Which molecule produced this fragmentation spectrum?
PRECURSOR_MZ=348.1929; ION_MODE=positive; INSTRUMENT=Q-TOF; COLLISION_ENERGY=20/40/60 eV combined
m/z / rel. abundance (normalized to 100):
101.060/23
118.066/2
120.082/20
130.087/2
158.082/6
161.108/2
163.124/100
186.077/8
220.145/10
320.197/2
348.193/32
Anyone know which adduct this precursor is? [M+H]+. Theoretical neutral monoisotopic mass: 347.1845. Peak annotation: 220.145 C12H18N3O+, 186.077 C8H12NO4+, 163.124 C10H15N2+, 120.082 C8H10N+, 101.060 C5H9O2+. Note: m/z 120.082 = C8H10N+. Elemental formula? C18H25N3O4. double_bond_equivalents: 8. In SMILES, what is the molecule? c1ccccc1N1CCN(C(=O)CNC(=O)C2OCCOC2C)CC1.
